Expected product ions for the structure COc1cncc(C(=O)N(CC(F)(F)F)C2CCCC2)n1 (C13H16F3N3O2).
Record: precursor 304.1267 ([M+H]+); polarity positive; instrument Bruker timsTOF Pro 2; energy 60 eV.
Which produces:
>30%: [109.0398 [C5H5N2O+], 83.0607 [C4H7N2+], 111.0556 [C5H7N2O+], 81.0450 [C4H5N2+]]
5-30%: [208.0697 [C7H9F3N3O+], 110.0478 [C5H6N2O+], 112.0376 [C3H5F3N+], 92.0313 [C3H4F2N+]]
